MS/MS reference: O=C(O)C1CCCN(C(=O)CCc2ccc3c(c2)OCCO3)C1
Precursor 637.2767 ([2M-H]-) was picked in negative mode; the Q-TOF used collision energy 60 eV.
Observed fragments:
High, 30-100%: 128.0724	274.1451
Mid, 5-30%: 318.1359	206.0832
CCS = 241.4
